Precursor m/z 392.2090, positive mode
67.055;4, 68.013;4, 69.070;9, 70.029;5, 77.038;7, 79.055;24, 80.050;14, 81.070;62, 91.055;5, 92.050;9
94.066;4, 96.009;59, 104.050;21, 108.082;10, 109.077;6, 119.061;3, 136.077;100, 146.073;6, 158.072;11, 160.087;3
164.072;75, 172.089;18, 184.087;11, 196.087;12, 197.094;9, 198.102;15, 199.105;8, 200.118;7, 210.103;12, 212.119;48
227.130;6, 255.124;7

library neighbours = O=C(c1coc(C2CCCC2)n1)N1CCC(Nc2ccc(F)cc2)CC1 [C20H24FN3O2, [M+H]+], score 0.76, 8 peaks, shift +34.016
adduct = [M+H]+
candidate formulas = C15H30F4N3O2P (+1.4 ppm), C14H27ClFN9O (+1.6 ppm), C22H25N5O2 (+2.3 ppm), C14H26F5N5O2 (+2.7 ppm); 63 CHNOPSFCl formulas within 10 ppm
formula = C22H25N5O2
smiles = O=C(c1coc(C2CCCC2)n1)N1CCCC(c2n[nH]c(-c3ccccc3)n2)C1
name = 1-(2-cyclopentyl-1,3-oxazole-4-carbonyl)-3-(5-phenyl-1H-1,2,4-triazol-3-yl)piperidine
instrument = Bruker timsTOF Pro 2
collision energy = 60 eV
ccs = 199.4
